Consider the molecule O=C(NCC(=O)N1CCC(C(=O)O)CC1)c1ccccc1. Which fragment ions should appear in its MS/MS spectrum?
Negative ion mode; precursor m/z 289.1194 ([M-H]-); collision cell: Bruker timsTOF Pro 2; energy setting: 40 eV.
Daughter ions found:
128.071|100.0  161.048|27.6  116.050|24.2  160.040|21.7  134.061|8.1  245.129|8.0  167.082|7.7  120.045|7.6
